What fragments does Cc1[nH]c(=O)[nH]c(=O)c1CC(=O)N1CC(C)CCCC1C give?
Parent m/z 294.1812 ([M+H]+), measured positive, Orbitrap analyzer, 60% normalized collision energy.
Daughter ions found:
+++ (over 30%) at m/z 139.0500 [C6H7N2O2+]; 96.0441 [C5H6NO+].
++ (5 to 30%) at m/z 128.1431 [C8H18N+]; 69.0696 [C5H9+]; 55.0541 [C4H7+]; 55.0177 [C3H3O+]; 42.0337 [C2H4N+].
